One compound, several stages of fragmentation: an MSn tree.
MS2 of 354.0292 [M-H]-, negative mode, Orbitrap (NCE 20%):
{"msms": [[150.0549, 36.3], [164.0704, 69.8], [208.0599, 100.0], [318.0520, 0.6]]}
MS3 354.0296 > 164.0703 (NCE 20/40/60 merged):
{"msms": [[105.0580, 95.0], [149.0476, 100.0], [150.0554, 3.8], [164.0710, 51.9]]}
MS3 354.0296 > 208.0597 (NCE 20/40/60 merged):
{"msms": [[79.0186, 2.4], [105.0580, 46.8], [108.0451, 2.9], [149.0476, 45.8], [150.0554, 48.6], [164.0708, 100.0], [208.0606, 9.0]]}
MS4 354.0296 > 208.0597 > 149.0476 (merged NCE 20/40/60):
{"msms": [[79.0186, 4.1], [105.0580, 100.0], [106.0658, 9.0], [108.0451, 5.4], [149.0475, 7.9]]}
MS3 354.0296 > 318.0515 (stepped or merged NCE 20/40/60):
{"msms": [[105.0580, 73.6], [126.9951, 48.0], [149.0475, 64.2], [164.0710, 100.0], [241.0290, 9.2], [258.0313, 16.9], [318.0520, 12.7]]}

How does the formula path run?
C16H14Cl2NO4- -(ClH)-> C16H13ClNO4-
Q: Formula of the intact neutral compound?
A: C16H15Cl2NO4
Q: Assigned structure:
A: COC(=O)C1=C(C)NC(C)=C(C(=O)O)C1c1cccc(Cl)c1Cl
